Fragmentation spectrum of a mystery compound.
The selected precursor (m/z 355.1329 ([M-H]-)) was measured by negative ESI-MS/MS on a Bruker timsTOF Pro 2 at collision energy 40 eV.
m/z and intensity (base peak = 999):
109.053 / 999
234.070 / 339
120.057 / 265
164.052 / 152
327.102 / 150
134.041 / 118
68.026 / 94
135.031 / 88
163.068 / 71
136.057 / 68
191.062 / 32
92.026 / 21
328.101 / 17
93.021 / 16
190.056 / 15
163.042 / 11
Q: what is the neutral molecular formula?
C17H17FN6O2
Substructure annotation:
amide, phenol, benzene ring, pyrazole, aryl fluoride
Compound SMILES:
Cc1cc(F)ccc1-n1cc(O)c(C(=O)NC2(c3nnc[nH]3)CCC2)n1
